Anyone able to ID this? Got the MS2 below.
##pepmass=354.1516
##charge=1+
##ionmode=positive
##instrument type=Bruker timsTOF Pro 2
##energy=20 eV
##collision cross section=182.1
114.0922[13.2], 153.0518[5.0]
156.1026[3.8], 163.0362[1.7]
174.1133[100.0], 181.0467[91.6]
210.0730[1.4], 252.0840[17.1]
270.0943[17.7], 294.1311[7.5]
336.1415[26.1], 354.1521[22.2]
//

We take [M+H]+, so the intact neutral weighs 354.1516 - 1.0073 = 353.1443 Da.
Mass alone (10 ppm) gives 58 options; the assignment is C18H21F2NO4, error +1.3 ppm, RDBE 8.
The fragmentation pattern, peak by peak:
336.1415 C18H20F2NO3+, loss of water (H2O)
294.1311 C16H18F2NO2+, loss of acetic acid (C2H4O2)
270.0943 C13H14F2NO3+, loss of C5H8O
252.0840 C13H12F2NO2+, loss of C5H10O2
181.0467 C10H7F2O+, loss of C8H15NO3
174.1133 C8H16NO3+, loss of C10H6F2O
114.0922 C6H12NO+, loss of C12H10F2O3
The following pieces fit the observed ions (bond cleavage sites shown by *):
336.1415 *C(=O)CCN(C(=O)C1CC1c1ccc(F)c(F)c1)C1CCOCC1
294.1311 *CN(C(=O)C1CC1c1ccc(F)c(F)c1)C1CCOCC1
270.0943 *N(CCC(=O)O)C(=O)C1CC1c1ccc(F)c(F)c1
252.0840 *C(=O)CCN(*)C(=O)C1CC1c1ccc(F)c(F)c1
Structure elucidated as O=C(O)CCN(C(=O)C1CC1c1ccc(F)c(F)c1)C1CCOCC1; its formula is C18H21F2NO4.
